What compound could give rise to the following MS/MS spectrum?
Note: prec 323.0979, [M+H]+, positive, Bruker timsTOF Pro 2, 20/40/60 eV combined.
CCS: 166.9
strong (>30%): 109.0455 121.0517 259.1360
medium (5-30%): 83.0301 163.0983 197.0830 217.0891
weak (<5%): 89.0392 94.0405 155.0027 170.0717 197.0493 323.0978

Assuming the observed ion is [M+H]+, M is 323.0979 - 1.0073 = 322.0906 Da.
For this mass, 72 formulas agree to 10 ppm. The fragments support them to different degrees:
C11H16F2N4O3S -1.5 ppm, 99%
C14H15FN4O2S +2.0 ppm, 100%
C13H20ClFN2O2S -3.7 ppm, 100%
Fragment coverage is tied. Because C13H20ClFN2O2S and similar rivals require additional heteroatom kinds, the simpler C14H15FN4O2S is chosen (+2.0 ppm; RDBE 9).
Main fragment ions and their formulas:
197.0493 C7H9N4OS+, loss of C7H7FO
109.0455 C7H6F+, loss of C7H10N4O2S; fluorobenzyl
Substructures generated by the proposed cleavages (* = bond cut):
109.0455 *Cc1ccccc1F
Everything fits N-[4-cyano-1-(propan-2-yl)-1H-pyrazol-3-yl]-1-(2-fluorophenyl)methanesulfonamide, C14H15FN4O2S, SMILES CC(C)n1cc(C#N)c(NS(=O)(=O)Cc2ccccc2F)n1.
